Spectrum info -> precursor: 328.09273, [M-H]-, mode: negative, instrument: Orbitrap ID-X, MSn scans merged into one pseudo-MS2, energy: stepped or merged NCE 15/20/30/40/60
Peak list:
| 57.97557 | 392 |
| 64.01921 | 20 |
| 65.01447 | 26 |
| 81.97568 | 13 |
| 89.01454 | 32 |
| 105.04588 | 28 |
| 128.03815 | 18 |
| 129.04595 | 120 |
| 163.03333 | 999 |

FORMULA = C17H16FN3OS
FRAGMENTS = 163.03333 C8H7N2S-, 129.04595 C8H5N2-
SMILES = Cc1cc(C)c(C#N)c(SCCC(=O)Nc2ccc(F)cc2)n1
